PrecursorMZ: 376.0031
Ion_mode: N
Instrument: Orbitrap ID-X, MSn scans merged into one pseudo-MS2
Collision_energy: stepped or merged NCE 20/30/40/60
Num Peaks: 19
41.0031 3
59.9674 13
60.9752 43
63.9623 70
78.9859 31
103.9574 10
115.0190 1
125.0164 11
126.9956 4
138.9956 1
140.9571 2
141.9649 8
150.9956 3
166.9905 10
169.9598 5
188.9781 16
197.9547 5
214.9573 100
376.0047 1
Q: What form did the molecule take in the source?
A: [M-H]-
Q: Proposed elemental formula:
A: C15H11ClF3NO3S
Q: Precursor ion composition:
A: C15H10ClF3NO3S-
Q: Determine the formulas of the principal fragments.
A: 214.9573 C8H4ClO3S-; 63.9623 O2S-; 60.9752 CHOS-
Q: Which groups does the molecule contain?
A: amide; sulfone; benzene ring; trifluoromethyl; aryl chloride
Q: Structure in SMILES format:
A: O=C(CS(=O)(=O)c1ccc(Cl)cc1)Nc1ccc(C(F)(F)F)cc1
